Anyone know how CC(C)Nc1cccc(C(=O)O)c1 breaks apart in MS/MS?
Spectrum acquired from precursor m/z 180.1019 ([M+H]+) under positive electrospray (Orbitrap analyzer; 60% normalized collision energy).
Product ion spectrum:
strong (>30%): 95.0487 [C6H7O+] 65.0382 94.0647 [C6H8N+] 77.0381 [C6H5+] 92.0491 [C6H6N+]
medium (5-30%): 93.0569 [C6H7N+] 41.0384 [C3H5+] 43.0540 [C3H7+] 138.0546 [C7H8NO2+] 120.0440 [C7H6NO+] 110.0596 [C6H8NO+]
